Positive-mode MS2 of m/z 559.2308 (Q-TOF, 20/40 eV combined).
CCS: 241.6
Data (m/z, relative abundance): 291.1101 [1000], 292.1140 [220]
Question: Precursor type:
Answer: [2M+Na]+
Question: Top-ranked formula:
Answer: C16H16N2O2
Question: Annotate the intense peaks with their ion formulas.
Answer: 291.1101 C16H16N2NaO2+
Question: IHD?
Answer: 10
